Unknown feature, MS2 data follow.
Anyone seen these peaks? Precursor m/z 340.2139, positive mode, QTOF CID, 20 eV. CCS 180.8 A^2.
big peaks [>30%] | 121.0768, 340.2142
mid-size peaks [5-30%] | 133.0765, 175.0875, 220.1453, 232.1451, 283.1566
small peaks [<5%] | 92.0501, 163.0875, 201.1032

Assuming [M+H]+, subtracting the adduct gives 340.2139 - 1.0073 = 339.2066 Da for the neutral.
21 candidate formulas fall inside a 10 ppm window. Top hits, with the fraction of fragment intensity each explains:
C16H26FN5O2 -1.3 ppm, 89%
C19H25N5O +2.1 ppm, 100%
C17H30N3O2P -2.8 ppm, 89%
C16H29N5OS -7.8 ppm, 89%
Since C19H25N5O explains more fragment intensity than any rival, it was chosen (+2.1 ppm, RDBE 10).
Product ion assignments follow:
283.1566 C16H19N4O+, loss of C3H7N
232.1451 C13H18N3O+, loss of C6H8N2
220.1453 C12H18N3O+, loss of C7H8N2
175.0875 C10H11N2O+, loss of C9H15N3
121.0768 C7H9N2+, loss of C12H17N3O
It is (5R,6S)-1-cyclopropyl-6-(1-methyl-1H-pyrazol-4-yl)-5-{[(4-methylpyridin-2-yl)amino]methyl}piperidin-2-one, C19H25N5O; SMILES string N1(C2CC2)C(=O)CCC(CNc2cc(C)ccn2)C1c1cnn(C)c1.
